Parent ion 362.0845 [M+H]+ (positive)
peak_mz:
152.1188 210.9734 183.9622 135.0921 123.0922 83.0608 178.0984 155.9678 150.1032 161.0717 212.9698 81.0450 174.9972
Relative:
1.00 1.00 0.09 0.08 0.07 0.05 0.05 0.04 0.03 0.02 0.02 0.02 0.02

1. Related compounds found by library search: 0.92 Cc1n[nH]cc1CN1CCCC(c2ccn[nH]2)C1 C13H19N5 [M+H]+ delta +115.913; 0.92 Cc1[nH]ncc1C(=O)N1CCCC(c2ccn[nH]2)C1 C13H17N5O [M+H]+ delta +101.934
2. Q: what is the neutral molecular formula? C16H16ClN5OS
3. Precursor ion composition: C16H17ClN5OS+
4. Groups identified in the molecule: amide, piperidine, thiophene, pyrazole, aryl chloride
5. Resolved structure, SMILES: O=C(c1c[nH]nc1-c1ccc(Cl)s1)N1CCCC(c2ccn[nH]2)C1
6. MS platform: Bruker timsTOF Pro 2
7. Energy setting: 40 eV
8. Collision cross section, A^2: 176.8
